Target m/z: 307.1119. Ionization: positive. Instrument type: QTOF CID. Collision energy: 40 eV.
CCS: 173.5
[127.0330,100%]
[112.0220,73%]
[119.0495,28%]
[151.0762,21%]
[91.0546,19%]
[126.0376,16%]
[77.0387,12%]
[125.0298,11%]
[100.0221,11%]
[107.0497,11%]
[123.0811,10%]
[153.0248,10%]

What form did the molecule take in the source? [M+H]+
What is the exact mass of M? 306.1038
Formulas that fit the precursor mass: C15H18N2O3S (+2.6 ppm), C18H14F4 (+4.8 ppm), C8H15FN8O2S (+7.7 ppm); 53 CHNOPSFCl formulas within 10 ppm
Assigned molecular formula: C15H18N2O3S
Exercise: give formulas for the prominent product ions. 127.0330 C5H7N2S+; 119.0495 C8H7O+; 112.0220 C5H6NS+
Output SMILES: c1(CNC(=O)C(C)Oc2ccc(OC)cc2)nc(C)cs1
